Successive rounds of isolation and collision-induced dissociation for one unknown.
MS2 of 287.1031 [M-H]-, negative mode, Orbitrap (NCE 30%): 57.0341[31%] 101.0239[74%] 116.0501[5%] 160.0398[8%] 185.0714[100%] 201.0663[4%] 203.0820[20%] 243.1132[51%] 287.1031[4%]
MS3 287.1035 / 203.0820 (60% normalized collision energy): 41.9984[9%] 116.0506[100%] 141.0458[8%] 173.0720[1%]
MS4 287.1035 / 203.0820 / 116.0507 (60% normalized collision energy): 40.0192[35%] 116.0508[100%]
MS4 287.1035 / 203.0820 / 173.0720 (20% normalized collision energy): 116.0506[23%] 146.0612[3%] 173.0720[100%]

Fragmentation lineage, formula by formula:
C15H15N2O4-, minus C4H4O2 gives C11H11N2O2-, minus C3H5NO2 gives C8H6N-
C15H15N2O4-, minus C4H4O2 gives C11H11N2O2-, minus CH2O gives C10H9N2O-
Q: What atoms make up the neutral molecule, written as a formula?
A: C15H16N2O4
Q: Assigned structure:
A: [nH]1ccc2cccc(C(=O)N3CCOCC3CC(=O)O)c12
